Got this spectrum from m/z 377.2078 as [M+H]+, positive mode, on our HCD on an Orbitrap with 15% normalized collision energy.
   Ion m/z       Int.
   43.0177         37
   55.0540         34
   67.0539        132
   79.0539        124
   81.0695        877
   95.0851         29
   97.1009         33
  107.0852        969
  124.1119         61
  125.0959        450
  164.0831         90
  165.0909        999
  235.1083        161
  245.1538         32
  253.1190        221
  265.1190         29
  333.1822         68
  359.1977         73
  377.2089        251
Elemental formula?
C20H28N2O5
Annotated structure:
C(CNC(=O)C(=O)NC1CC2(COC(C)C2)C1)c1ccc(OC)c(OC)c1
